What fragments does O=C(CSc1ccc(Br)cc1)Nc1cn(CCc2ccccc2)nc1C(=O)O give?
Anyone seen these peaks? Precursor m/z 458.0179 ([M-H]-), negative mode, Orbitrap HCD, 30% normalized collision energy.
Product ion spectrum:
- faint [up to 5%]: 200.9377 [C7H6BrS-]
- moderate [5 to 30%]: 82.0410 [C3H4N3-] 226.9170 [C8H4BrOS-] 126.0310 [C4H4N3O2-] 78.9189 [Br-] 94.0411 [C4H4N3-]
- intense [over 30%]: 230.0931 [C12H12N3O2-] 186.9223 [C6H4BrS-]
